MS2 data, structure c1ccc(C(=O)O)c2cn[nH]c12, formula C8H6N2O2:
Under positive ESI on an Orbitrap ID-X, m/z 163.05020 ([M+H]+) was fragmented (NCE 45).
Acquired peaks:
- major (over 30%): 65.03823 92.04909 119.05998 [C7H7N2+]
- moderate (5 to 30%): 90.03344 117.04434 [C7H5N2+] 135.05489 [C7H7N2O+] 145.03920 [C8H5N2O+] 163.04994 [C8H7N2O2+]
- minor (up to 5%): 80.04909 107.05997 108.04408 118.05215 [C7H6N2+]
